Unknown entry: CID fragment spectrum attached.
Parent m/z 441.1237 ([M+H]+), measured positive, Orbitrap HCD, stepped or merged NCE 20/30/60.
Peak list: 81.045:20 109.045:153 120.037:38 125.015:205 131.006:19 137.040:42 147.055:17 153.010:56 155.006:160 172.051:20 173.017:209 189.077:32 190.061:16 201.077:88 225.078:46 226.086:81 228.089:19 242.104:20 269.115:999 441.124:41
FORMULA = C21H18ClFN6O2
SMILES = Cn1nccc1Nc1nccc(-c2ccn(C(CO)c3ccc(Cl)c(F)c3)c(=O)c2)n1
NAME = Ravoxertinib
